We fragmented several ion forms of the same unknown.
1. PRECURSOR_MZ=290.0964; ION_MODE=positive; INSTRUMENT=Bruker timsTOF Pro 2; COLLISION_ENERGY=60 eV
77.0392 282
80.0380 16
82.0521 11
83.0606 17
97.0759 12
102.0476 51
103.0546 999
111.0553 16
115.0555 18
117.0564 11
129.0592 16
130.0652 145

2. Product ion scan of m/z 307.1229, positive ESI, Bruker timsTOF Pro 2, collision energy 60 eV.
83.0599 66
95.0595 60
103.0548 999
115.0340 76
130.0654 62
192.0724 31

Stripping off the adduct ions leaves 306.1157 from 290.0964 as [M+H-NH3]+; 306.1156 from 307.1229 as [M+H]+.
FORMULA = C14H18N4O2S
FRAGMENTS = from the [M+H]+ precursor, 130.0654 C9H8N+, 115.0340 C4H7N2S+, 103.0548 C8H7+, 95.0595 C5H7N2+, 83.0599 C4H7N2+
SMILES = C1(NS(=O)(=O)c2c(C)cnn2C)Cc2ccccc2C1N
NAME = N-[(1R,2R)-1-amino-2,3-dihydro-1H-inden-2-yl]-1,4-dimethyl-1H-pyrazole-5-sulfonamide
